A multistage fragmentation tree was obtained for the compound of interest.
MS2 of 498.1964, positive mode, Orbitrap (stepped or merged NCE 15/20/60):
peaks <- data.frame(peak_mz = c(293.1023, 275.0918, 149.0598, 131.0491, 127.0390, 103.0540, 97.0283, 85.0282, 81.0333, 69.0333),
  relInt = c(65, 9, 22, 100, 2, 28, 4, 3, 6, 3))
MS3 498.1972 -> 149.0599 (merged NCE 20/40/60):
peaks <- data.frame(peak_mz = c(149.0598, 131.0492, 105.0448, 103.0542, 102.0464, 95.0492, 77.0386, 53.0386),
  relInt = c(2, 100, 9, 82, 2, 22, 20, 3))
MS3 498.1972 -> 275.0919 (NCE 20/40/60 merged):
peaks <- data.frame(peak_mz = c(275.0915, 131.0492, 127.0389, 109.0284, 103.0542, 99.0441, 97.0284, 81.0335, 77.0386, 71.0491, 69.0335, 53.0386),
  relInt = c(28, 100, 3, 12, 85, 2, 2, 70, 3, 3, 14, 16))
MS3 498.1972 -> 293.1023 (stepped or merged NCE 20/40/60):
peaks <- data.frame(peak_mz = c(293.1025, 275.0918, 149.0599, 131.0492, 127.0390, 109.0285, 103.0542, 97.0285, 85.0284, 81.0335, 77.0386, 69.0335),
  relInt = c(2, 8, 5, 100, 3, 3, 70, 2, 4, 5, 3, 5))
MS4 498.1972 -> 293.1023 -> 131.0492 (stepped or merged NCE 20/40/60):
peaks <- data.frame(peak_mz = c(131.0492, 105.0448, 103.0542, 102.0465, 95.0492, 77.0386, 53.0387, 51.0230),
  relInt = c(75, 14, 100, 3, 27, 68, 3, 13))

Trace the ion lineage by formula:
C23H32NO11+ -(C14H23NO9)-> C9H9O2+
C23H32NO11+ -(C8H17NO6)-> C15H15O5+
C23H32NO11+ -(C8H15NO5)-> C15H17O6+ -(C6H10O5)-> C9H7O+
Which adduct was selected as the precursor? [M+NH4]+
So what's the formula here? C23H28O11
Identify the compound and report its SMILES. C1C(C(=O)OC)=CC(O)C(O)C1OC1OC(COC(=O)C=Cc2ccccc2)C(O)C(O)C1O
